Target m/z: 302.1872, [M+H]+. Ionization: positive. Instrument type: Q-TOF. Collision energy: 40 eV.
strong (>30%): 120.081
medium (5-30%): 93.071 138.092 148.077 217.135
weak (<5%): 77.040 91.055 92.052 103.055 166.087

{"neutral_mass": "301.1790", "precursor_ion": "C17H24N3O2+", "fragments": "217.135 C13H17N2O+; 148.077 C9H10NO+; 138.092 C8H12NO+; 120.081 C8H10N+; 91.055 C7H7+", "formula": "C17H23N3O2", "rdbe": "8", "groups": "amide, pyridine, pyrrolidine", "smiles": "CC(C)c1cccc(C(=O)N2CCCC2C(=O)NC2CC2)n1"}
